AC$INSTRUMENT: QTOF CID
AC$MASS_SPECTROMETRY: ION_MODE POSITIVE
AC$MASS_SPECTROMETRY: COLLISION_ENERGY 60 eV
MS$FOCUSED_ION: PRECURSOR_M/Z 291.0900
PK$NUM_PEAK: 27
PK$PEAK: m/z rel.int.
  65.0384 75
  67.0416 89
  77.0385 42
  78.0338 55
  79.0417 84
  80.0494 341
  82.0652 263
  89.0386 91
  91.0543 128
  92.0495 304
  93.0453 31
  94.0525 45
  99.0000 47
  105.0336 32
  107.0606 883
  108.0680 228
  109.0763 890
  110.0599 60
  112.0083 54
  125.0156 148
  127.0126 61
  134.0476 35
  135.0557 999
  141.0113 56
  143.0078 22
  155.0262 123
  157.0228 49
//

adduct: [M+H]+
neutral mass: 290.0822
precursor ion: C15H16ClN2O2+
fragments: 135.0557 C7H7N2O+; 125.0156 C7H6Cl+; 109.0763 C6H9N2+; 108.0680 C6H8N2+; 107.0606 C6H7N2+; 92.0495 C6H6N+; 91.0543 C7H7+; 80.0494 C5H6N+
diagnostic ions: 125.0156 = chlorobenzyl, 91.0543 = benzyl/tropylium
formula: C15H15ClN2O2
rdbe: 9
groups: amide; methoxy; benzene ring; pyridine; aryl chloride
smiles: COc1cc(Cl)cc(CC(=O)Nc2cnccc2C)c1
name: 2-(3-chloro-5-methoxyphenyl)-N-(4-methylpyridin-3-yl)acetamide
